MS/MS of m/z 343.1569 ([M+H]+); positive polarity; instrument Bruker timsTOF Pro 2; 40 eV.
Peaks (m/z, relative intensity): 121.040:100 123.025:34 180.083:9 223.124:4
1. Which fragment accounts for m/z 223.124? C12H16FN2O+
2. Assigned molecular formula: C18H19FN4O2
3. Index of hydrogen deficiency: 11
4. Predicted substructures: amide; urea; benzene ring; pyridine; aryl fluoride
5. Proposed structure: O=C(Nc1ccncc1)N1CCCN(C(=O)c2ccc(F)cc2)CC1
